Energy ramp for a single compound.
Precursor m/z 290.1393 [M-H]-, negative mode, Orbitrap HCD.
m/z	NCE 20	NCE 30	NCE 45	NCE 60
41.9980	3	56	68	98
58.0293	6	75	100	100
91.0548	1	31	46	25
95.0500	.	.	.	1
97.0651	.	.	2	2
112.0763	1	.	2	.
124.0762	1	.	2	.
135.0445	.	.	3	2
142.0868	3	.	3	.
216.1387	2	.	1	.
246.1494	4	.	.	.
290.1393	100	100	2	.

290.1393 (C16H20NO4-) is most intense at low collision energy but is overtaken by 58.0293 (C2H4NO-) at high collision energy.
Interpreted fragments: 91.0548 C7H7-, 58.0293 C2H4NO-, 41.9980 CNO-
Write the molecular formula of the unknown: C16H21NO4
Annotated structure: O=C(CC1CCCCO1)NCCc1cccc(C(=O)O)c1
